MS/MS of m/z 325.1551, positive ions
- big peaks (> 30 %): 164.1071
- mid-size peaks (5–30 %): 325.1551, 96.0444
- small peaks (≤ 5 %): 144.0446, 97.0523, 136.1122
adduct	[M+H]+
neutral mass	324.1474
candidate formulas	C19H20N2O3 (+1.3 ppm), C16H21FN2O4 (-2.2 ppm), C15H24F3O2P (+3.8 ppm), C17H25O4P (-3.8 ppm); 21 CHNOPSFCl formulas within 5 ppm
formula	C19H20N2O3
fragments	164.1071 C10H14NO+; 144.0446 C9H6NO+; 97.0523 C5H7NO+; 96.0444 C5H6NO+
smiles	O=C(OC1CC2CC3CC(C1)N2CC3=O)c1c[nH]c2ccccc12
name	dolasetron
instrument	Orbitrap ID-X
collision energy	NCE 45
